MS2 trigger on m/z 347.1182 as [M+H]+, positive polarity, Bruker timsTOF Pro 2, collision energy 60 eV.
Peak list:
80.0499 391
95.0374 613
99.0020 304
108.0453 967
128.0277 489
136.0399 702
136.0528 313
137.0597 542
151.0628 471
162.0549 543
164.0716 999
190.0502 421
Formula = C16H18N4O3S
Smiles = C=CCn1c(C)nnc1SCC(=O)Nc1ccc2c(c1)OCCO2
Name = N-(2,3-dihydro-1,4-benzodioxin-6-yl)-2-{[5-methyl-4-(prop-2-en-1-yl)-4H-1,2,4-triazol-3-yl]sulfanyl}acetamide
